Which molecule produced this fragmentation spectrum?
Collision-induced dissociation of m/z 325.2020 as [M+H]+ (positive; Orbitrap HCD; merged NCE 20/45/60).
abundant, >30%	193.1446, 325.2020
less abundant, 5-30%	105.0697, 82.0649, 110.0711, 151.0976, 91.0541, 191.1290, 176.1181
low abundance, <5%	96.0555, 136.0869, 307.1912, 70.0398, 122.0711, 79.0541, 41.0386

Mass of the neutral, [M+H]+ basis: 325.2020 - 1.0073 = 324.1947 Da
Mass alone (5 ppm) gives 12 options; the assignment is C19H24N4O, error -0.9 ppm, RDBE 10.
Diagnostic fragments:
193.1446 C10H17N4+, loss of C9H8O
191.1290 C10H15N4+, loss of C9H10O
176.1181 C10H14N3+, loss of C9H11NO
151.0976 C7H11N4+, loss of C12H14O
110.0711 C5H8N3+, loss of C14H17NO
105.0697 C8H9+, loss of C11H16N4O
96.0555 C4H6N3+, loss of C15H19NO
91.0541 C7H7+, loss of C12H18N4O; benzyl/tropylium
82.0649 C5H8N+, loss of C14H17N3O
Possible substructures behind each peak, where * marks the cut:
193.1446 *N1CCC(c2nncn2C2CC2)CC1
191.1290 *N1CCC(c2nncn2C2CC2)CC1
176.1181 *CCC(CC*)c1nncn1C1CC1
151.0976 *N1CCC(c2nncn2*)CC1
Formula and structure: C19H24N4O; O=C(CCc1ccccc1)N1CCC(c2nncn2C2CC2)CC1
